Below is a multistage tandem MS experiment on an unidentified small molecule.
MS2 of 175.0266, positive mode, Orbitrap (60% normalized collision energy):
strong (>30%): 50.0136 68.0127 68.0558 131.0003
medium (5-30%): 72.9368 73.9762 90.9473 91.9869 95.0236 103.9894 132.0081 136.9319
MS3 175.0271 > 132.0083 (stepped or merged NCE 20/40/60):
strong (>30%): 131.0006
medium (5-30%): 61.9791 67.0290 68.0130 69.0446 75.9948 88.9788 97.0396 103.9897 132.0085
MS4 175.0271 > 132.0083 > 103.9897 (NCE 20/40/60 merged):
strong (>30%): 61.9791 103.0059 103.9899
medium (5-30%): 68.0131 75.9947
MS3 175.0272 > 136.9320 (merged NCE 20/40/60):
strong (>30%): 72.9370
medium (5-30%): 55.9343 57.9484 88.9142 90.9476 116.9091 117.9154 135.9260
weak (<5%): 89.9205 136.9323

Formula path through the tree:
C6H8ClN2O2+ -(C2H3O)-> C4H5ClN2O+ -(CH2N)-> C3H3ClNO+
Question: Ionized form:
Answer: [M+H]+
Question: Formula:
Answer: C6H7ClN2O2
Question: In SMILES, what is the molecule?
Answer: COc1nnc(Cl)cc1OC
Question: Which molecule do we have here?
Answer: 6-CHLORO-3,4-DIMETHOXYPYRIDAZINE
